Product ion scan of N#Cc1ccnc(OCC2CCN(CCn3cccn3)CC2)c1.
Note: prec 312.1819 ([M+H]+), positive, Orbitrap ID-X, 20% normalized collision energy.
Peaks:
Moderate (5-30%): [312.1818 [C17H22N5O+]	244.1445 [C14H18N3O+]	124.1119 [C8H14N+]]
Intense (30-100%): [192.1494 [C11H18N3+]]
